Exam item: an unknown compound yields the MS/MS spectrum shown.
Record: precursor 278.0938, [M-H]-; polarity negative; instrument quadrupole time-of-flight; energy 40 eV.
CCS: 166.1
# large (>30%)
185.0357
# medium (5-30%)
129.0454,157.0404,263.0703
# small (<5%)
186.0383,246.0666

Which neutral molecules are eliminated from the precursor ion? CH3 (a methyl radical) to 263.0703. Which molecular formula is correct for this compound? C16H13N3O2. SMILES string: COc1ccc(NC(=O)c2cccnc2)c2cccnc12.
